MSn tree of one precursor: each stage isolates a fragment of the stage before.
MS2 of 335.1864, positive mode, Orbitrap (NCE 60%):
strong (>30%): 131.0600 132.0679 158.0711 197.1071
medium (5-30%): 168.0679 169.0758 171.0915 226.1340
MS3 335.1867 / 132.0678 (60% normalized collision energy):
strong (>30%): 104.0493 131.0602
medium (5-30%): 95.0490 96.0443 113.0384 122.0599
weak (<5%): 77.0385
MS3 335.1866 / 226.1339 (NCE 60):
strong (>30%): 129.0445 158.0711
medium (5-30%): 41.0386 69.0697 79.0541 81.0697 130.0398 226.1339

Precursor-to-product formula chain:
C20H23N4O+, minus C12H15N2O gives C8H8N2+
C20H23N4O+, minus C6H7NO gives C14H16N3+
1. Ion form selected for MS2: [M+H]+
2. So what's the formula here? C20H22N4O
3. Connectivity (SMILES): Cn1ccc(CN2CCC(c3ccc4cccnc4n3)CC2)cc1=O
